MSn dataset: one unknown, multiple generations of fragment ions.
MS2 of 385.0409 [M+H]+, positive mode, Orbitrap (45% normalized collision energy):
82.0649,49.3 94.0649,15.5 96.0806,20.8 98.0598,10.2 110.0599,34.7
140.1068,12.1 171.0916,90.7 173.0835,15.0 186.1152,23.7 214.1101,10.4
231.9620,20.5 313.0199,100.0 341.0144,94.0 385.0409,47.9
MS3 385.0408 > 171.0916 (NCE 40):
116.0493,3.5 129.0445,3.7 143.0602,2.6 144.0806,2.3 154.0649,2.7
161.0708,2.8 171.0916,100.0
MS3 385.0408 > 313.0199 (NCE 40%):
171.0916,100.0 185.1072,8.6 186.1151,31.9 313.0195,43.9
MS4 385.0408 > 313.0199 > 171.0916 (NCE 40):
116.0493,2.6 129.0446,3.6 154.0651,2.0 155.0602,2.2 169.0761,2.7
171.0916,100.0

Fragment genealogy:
C15H18IN2O2+ -(C4H7IO2)-> C11H11N2+
C15H18IN2O2+ -(C3H4O2)-> C12H14IN2+ -(CH3I)-> C11H11N2+
Formula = C15H17IN2O2
Smiles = O=C1C(N2CCOCC2)=CCCN1c1ccc(I)cc1
